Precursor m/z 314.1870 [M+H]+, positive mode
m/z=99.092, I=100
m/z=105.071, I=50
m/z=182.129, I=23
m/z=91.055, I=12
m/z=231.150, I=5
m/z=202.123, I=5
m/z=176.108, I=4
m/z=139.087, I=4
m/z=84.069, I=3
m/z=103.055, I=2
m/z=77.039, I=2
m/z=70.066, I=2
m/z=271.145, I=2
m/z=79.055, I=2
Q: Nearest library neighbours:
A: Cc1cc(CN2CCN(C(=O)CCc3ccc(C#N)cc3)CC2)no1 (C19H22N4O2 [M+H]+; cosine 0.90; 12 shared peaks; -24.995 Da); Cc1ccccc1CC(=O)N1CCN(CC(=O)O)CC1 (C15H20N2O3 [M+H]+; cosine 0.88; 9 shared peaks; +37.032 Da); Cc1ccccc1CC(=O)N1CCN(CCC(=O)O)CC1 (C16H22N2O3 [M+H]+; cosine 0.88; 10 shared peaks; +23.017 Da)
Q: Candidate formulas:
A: C18H23N3O2 (+2.2 ppm), C16H28NO3P (-3.1 ppm), C13H23F4N3O (+6.4 ppm), C14H29ClFNO3 (-7.3 ppm), C11H28FN5S2 (+8.6 ppm); 25 CHNOPSFCl formulas within 10 ppm
Q: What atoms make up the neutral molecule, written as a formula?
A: C18H23N3O2
Q: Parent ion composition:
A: C18H24N3O2+
Q: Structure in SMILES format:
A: Cc1cc(CN2CCN(C(=O)CCc3ccccc3)CC2)no1
Q: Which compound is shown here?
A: 1-{4-[(5-methyl-1,2-oxazol-3-yl)methyl]piperazin-1-yl}-3-phenylpropan-1-one
Q: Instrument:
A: Bruker timsTOF Pro 2
Q: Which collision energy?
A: 40 eV
Q: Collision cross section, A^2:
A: 172.7
